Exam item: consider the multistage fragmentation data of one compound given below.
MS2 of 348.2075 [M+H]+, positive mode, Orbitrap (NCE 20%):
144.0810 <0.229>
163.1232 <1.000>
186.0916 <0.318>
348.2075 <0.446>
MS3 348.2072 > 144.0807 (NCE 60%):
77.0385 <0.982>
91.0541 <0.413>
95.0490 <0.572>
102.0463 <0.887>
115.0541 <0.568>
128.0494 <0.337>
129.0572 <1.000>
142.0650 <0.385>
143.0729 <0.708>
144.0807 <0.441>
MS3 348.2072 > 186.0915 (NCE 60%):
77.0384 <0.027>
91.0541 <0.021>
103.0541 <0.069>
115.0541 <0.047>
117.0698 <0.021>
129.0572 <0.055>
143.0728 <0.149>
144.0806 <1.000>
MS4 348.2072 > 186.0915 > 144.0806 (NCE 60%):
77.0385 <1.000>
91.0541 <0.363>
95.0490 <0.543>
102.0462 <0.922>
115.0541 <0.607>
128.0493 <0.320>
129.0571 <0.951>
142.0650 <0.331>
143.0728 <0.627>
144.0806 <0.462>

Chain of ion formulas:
C22H26N3O+ -(C12H16N2O)-> C10H10N+
C22H26N3O+ -(C10H14N2)-> C12H12NO+ -(C2H2O)-> C10H10N+
formula: C22H25N3O
name: 3-(1-METHYL-1H-INDOL-5-YL)-1-(4-PHENYLPIPERAZIN-1-YL)PROPAN-1-ONE
smiles: c1cc2c(ccn2C)cc1CCC(=O)N1CCN(c2ccccc2)CC1
